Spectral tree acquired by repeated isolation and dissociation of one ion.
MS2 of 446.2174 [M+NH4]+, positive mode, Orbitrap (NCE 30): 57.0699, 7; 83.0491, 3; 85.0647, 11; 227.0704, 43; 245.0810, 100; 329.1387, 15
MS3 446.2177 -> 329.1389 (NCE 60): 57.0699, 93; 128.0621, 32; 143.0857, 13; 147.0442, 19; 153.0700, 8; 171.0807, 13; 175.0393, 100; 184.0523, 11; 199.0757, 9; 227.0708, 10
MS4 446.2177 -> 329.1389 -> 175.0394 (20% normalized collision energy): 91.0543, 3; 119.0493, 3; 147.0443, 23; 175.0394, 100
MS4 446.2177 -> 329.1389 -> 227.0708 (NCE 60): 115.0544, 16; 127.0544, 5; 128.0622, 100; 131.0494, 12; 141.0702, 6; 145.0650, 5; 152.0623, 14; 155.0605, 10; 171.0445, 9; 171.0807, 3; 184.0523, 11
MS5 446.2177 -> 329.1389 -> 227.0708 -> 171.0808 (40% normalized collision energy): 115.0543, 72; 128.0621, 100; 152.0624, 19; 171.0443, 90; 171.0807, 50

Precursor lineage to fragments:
C24H32NO7+ -(C5H11NO2)-> C19H21O5+ -(C9H14O2)-> C10H7O3+
C24H32NO7+ -(C5H11NO2)-> C19H21O5+ -(C5H10O2)-> C14H11O3+ -(C2O2)-> C12H11O+
{"formula": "C24H28O7", "class": "Coumarins and derivatives / Pyranocoumarins", "name": "[8,8-dimethyl-10-(3-methylbut-2-enoyloxy)-2-oxo-9,10-dihydropyrano[2,3-f]chromen-9-yl] 3-methylbutanoate", "smiles": "CC(C)=CC(=O)OC1c2c(ccc3ccc(=O)oc23)OC(C)(C)C1OC(=O)CC(C)C", "reported_from": "Glehnia littoralis"}
